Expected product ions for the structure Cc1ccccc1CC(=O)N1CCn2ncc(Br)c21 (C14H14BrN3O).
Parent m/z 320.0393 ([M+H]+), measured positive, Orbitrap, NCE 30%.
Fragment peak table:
# INTENSE (over 30%)
187.982
# MODERATE (5 to 30%)
109.063	105.070
# FAINT (up to 5%)
180.984	70.065
